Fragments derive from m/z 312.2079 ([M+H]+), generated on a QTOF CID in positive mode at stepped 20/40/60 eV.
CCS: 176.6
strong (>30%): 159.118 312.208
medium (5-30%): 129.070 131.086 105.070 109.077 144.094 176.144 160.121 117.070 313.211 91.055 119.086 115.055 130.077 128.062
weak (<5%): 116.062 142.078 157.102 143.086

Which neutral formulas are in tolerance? C19H25N3O (+2.8 ppm), C18H30ClNO (-3.1 ppm), C14H25F4N3 (+7.0 ppm), C12H22FN9 (+7.7 ppm); 15 CHNOPSFCl formulas within 10 ppm. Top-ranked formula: C19H25N3O. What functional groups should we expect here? amide, benzene ring, pyrazole. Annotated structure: Cc1cccc2c1CC(C)(C)N(C(=O)C(C)c1cnn(C)c1)C2.
